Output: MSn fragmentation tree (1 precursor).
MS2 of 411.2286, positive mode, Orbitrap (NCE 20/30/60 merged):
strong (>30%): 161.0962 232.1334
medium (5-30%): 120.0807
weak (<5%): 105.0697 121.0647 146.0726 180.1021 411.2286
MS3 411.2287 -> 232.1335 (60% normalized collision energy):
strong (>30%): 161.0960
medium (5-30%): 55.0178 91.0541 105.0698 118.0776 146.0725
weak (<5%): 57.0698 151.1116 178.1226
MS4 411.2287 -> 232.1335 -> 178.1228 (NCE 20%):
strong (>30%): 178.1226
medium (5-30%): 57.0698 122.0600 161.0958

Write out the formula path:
C24H31N2O4+ -(C10H13NO2)-> C14H18NO2+ -(C3H2O)-> C11H16NO+
How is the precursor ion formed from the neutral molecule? [M+H]+
Top-ranked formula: C24H30N2O4
Proposed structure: c1ccccc1CC(NC(=O)CCNC(=O)c1ccc(C(C)(C)C)cc1)C(=O)OC
